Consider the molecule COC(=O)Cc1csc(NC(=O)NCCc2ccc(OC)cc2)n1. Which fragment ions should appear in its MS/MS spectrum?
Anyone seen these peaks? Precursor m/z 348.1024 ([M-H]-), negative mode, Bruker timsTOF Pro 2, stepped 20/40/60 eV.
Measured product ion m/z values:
INTENSE (30-100%): 171.024 [C6H7N2O2S-]
MODERATE (5-30%): 138.997 [C5H3N2OS-],144.014 [C5H6NO2S-],348.101 [C16H18N3O4S-]
FAINT (0-5%): 111.002 [C4H3N2S-],111.986 [C4H2NOS-]
Ion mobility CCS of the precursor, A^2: 200.3
